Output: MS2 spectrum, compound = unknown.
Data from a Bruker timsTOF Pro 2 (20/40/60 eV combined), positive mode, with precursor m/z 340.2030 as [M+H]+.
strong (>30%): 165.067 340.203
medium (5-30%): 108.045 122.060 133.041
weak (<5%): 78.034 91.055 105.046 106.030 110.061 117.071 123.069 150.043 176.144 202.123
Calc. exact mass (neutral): 339.1947
Molecular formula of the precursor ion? C20H26N3O2+
What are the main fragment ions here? 165.067 C8H9N2O2+; 133.041 C7H5N2O+; 108.045 C6H6NO+
Interpret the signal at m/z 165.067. C8H9N2O2+
Single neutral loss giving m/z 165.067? C12H17N
What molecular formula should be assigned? C20H25N3O2
rdbe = 10
What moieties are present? methoxy; urea; benzene ring; pyridine; piperidine
Best-matching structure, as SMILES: COc1ccc(CNC(=O)N2CCCC(C)(c3ccccc3)C2)cn1
